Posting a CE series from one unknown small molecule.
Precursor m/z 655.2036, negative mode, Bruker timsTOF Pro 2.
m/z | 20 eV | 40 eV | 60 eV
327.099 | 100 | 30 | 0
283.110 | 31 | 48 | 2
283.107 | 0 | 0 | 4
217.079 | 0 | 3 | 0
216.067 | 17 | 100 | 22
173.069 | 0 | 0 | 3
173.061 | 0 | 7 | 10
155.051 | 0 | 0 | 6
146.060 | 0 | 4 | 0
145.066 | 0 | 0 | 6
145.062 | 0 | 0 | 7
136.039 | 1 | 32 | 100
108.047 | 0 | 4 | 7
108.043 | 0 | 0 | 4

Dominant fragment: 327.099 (C17H15N2O5-) at low energy, 136.039 (C7H6NO2-) at high energy.
{"adduct": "[2M-H]-", "formula": "C17H16N2O5", "smiles": "O1CCc2cc(C(NC(=O)c3cc(C4CC4)no3)C(=O)O)ccc21"}
